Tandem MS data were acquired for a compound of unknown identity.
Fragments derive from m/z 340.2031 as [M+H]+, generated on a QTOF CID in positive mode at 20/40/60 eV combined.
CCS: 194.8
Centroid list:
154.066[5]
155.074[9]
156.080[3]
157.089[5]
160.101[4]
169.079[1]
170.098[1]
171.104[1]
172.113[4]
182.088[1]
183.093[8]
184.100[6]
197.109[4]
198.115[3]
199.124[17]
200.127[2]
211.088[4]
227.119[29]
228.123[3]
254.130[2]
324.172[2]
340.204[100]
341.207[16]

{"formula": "C20H25N3O2", "smiles": "CN(C)c1ccc(-c2cncc(C(=O)N3CCC(C)(O)CC3)c2)cc1"}
